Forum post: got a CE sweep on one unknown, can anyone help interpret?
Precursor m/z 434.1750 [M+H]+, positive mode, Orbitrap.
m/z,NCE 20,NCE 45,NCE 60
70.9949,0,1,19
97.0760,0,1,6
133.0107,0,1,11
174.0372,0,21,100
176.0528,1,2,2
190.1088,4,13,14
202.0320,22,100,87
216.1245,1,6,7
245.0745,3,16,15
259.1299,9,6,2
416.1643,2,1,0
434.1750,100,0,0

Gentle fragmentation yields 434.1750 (C22H24N7OS+) as the main ion, while stronger fragmentation makes 174.0372 (C10H8NS+) the main ion.
{"fragments": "245.0745 C13H13N2OS+; 202.0320 C11H8NOS+; 190.1088 C9H12N5+; 174.0372 C10H8NS+", "formula": "C22H23N7OS", "smiles": "Cc1cc(C)n(-c2cc(NCCNC(=O)c3sc(-c4ccccc4)nc3C)ncn2)n1"}
